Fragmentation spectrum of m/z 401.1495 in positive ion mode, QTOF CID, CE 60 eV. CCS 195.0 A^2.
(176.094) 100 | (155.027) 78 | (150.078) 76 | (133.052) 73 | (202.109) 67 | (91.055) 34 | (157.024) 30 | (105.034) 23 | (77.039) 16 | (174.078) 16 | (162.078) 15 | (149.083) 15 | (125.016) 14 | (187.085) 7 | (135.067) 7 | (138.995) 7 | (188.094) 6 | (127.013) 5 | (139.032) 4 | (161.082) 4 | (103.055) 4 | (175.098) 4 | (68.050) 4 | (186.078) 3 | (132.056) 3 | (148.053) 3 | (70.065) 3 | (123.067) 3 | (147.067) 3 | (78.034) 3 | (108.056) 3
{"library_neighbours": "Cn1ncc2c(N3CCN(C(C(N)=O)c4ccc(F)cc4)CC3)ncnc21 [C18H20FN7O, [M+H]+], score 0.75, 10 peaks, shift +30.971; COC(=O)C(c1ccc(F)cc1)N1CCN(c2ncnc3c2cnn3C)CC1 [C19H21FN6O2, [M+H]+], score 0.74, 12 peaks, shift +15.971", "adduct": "[M+H]+", "candidate_formulas": "C19H21ClN6O2 (+1.9 ppm), C19H29ClN2OS2 (+3.1 ppm), C15H29ClN2O6S (-3.2 ppm), C22H25O5P (-4.3 ppm), C14H23F3N4O4S (+7.5 ppm); 149 CHNOPSFCl formulas within 10 ppm", "formula": "C19H21ClN6O2", "groups": "ester, methoxy, tertiary amine, benzene ring, piperazine, pyrazole, pyrimidine", "smiles": "c12cnn(C)c1ncnc2N1CCN(C(C(=O)OC)c2ccccc2Cl)CC1", "name": "methyl 2-(2-chlorophenyl)-2-(4-{1-methyl-1H-pyrazolo[3,4-d]pyrimidin-4-yl}piperazin-1-yl)acetate"}
